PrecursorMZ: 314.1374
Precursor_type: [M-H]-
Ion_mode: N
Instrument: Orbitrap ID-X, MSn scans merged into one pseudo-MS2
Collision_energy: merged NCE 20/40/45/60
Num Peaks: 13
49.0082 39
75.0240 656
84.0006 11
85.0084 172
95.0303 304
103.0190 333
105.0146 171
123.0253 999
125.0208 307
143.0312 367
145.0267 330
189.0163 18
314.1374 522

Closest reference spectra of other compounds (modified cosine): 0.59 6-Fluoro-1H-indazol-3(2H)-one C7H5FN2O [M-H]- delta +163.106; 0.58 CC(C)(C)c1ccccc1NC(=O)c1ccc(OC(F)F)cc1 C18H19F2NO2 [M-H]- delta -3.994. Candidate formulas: C16H20F3NO2 (+0.2 ppm), C10H22FN3O7 (+1.6 ppm), C13H27ClFNO2S (+3.7 ppm), C12H27FNO3PS (+4.3 ppm); 18 CHNOPSFCl formulas within 5 ppm. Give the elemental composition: C16H20F3NO2. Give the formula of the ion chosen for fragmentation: C16H19F3NO2-. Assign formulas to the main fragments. 145.0267 C7H4F3-, 125.0208 C7H3F2-, 123.0253 C7H4FO-, 103.0190 C7H3O-, 75.0240 C6H3-. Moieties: amide, benzene ring, aryl fluoride. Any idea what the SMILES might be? CC(C)(NC(=O)c1ccc(C(F)F)c(F)c1)C1CCOCC1.
